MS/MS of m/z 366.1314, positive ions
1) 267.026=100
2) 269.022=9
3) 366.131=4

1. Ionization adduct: [M+H]+
2. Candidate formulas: C17H23N3O2S2 (+2.6 ppm), C14H19ClF3N5O (+3.0 ppm), C14H21F2N3O4S (+5.6 ppm); 96 CHNOPSFCl formulas within 10 ppm
3. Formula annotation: C17H23N3O2S2
4. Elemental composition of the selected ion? C17H24N3O2S2+
5. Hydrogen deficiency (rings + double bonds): 8
6. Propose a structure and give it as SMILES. C1CCCCN(C(=O)CSc2nc3sc(C)c(C)c3c(=O)n2C)C1
7. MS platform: Bruker timsTOF Pro 2
8. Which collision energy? 20 eV
9. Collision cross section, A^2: 186.9
